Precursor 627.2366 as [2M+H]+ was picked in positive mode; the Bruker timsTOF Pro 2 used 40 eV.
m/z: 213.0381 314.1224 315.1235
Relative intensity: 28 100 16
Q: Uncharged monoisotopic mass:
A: 313.1136
Q: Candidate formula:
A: C18H19NO2S
Q: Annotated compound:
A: 1-{4H,5H-naphtho[1,2-b]thiophene-2-carbonyl}piperidin-4-ol
Q: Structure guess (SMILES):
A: O=C(c1cc2c(s1)-c1ccccc1CC2)N1CCC(O)CC1
